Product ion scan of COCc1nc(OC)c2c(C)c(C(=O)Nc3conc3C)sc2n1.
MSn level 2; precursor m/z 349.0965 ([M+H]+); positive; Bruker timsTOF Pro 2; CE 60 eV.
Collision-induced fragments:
    96.0034 4.4
    118.0535 4.1
    119.0615 21.9
    122.0072 27.5
    124.0217 5.4
    131.0613 6.8
    135.0147 4.9
    136.0227 15.5
    137.0297 13.9
    149.0181 66.7
    161.0175 6.3
    162.0255 11.2
    163.0336 86.3
    177.0128 100.0
    191.0288 36.7
    220.0313 16.5
CCS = 184.4
